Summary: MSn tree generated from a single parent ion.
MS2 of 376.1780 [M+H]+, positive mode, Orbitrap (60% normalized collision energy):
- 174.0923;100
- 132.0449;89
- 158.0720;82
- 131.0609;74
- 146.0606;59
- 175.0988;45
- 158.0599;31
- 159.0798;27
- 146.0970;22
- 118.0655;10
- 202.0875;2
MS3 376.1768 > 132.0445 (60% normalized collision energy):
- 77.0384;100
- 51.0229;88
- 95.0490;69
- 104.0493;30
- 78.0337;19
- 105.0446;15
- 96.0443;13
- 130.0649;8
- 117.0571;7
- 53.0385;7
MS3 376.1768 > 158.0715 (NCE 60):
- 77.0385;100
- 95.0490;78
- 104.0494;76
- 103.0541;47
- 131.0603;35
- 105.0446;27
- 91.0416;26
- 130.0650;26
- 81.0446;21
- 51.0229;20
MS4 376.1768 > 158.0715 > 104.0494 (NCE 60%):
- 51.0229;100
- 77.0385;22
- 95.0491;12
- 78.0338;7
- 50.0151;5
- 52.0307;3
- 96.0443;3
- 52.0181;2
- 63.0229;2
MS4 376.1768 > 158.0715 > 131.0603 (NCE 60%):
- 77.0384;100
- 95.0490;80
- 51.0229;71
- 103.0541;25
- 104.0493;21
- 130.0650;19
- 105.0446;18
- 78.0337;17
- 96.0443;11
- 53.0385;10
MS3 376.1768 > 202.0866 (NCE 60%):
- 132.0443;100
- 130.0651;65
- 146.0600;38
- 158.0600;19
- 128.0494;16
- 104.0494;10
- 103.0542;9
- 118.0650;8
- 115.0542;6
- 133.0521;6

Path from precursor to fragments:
C21H22N5O2+ -(C13H16N4O)-> C8H6NO+
C21H22N5O2+ -(C12H14N2O2)-> C9H8N3+ -(C2H2N2)-> C7H6N+
C21H22N5O2+ -(C12H14N2O2)-> C9H8N3+ -(CHN)-> C8H7N2+
C21H22N5O2+ -(C9H10N4)-> C12H12NO2+
1. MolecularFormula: C21H21N5O2
2. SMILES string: O=C(CCC1Cc2ccccc2NC1=O)NCc1ccc(-n2ccnc2)nc1
